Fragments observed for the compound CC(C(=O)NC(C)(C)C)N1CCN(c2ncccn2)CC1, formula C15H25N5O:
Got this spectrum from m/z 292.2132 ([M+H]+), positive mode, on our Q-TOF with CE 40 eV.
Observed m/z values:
30-100% at m/z 148.0875 [C8H10N3+] / 122.0719 [C6H8N3+] / 191.1297 [C10H15N4+].
5-30% at m/z 162.0909.
0-5% at m/z 96.0811 [C6H10N+].
CCS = 174.1
